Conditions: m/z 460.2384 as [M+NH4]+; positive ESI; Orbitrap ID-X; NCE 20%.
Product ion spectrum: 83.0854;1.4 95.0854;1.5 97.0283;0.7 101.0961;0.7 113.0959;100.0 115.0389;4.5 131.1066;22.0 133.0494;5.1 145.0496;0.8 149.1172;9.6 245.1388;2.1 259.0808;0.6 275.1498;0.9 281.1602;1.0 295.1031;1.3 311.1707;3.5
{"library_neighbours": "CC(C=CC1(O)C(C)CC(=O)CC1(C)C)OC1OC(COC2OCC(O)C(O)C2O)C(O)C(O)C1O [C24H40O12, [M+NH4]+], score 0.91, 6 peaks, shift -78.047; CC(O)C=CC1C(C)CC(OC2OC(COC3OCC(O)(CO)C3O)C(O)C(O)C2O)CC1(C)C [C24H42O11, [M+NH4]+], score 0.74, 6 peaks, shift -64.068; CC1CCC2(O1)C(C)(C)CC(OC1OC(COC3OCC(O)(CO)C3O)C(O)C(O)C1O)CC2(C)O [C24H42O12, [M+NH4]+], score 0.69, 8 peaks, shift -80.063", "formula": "C18H34O12", "fragments": "311.1707 C13H27O8+; 149.1172 C7H17O3+; 133.0494 C5H9O4+; 131.1066 C7H15O2+; 115.0389 C5H7O3+; 113.0959 C7H13O+", "class": "Fatty acyl glycosides", "smiles": "CC(C)C(O)(CO)CCOC1OC(COC2OCC(O)(CO)C2O)C(O)C(O)C1O"}
